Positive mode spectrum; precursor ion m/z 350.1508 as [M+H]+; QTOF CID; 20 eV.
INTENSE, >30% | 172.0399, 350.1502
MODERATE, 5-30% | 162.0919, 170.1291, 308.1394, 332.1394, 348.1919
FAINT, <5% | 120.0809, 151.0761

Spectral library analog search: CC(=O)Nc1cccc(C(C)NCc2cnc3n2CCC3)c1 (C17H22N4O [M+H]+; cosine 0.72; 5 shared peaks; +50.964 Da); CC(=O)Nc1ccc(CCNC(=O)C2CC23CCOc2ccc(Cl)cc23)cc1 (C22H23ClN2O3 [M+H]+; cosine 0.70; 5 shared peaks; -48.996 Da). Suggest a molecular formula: C20H19N3O3. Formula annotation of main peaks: 332.1394 C20H18N3O2+; 308.1394 C18H18N3O2+; 172.0399 C10H6NO2+; 162.0919 C10H12NO+; 120.0809 C8H10N+. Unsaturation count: 13. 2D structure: CC(=O)Nc1ccc(CCNC(=O)c2ccc(-c3cnco3)cc2)cc1.
